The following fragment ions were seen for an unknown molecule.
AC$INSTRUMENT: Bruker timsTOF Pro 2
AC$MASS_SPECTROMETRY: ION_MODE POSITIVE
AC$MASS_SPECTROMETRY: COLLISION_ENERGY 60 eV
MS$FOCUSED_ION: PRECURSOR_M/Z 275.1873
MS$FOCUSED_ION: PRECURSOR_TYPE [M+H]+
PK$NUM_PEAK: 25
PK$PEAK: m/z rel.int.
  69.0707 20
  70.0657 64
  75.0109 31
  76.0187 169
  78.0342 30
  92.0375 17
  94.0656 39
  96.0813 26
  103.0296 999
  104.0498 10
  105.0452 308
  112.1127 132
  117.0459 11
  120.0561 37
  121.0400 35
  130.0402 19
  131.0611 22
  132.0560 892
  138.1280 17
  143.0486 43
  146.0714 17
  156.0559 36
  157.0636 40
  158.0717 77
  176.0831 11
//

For [M+H]+ the neutral molecule weighs 275.1873 - 1.0073 = 274.1800.
Exam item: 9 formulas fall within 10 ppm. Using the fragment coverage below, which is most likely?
C15H22N4O +2.4 ppm, 95%
C13H27N2O2P -3.6 ppm, 10%
C8H19FN10 +8.0 ppm, 17%
m/z 138.1280 is explained by C15H22N4O as C9H16N+; no subformula of C8H19FN10 matches it.
Given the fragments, C15H22N4O is the most plausible formula (+2.4 ppm; RDBE 7).
Working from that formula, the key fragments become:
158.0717 C9H8N3+, loss of C6H15NO
132.0560 C7H6N3+, loss of C8H17NO
120.0561 C6H6N3+, loss of C9H17NO
112.1127 C7H14N+, loss of C8H9N3O
105.0452 C6H5N2+, loss of C9H18N2O
103.0296 C6H3N2+, loss of C9H20N2O
94.0656 C6H8N+, loss of C9H15N3O
76.0187 C5H2N+, loss of C10H21N3O
70.0657 C4H8N+, loss of C11H15N3O
Interpreted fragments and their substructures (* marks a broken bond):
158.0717 *CC(*)CNc1cc(C#N)ccn1
132.0560 *CNc1cc(C#N)ccn1
120.0561 *Nc1cc(C#N)ccn1
112.1127 *CN1CCC(C)CC1
The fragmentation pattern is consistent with CC1CCN(CC(O)CNc2cc(C#N)ccn2)CC1, formula C15H22N4O.
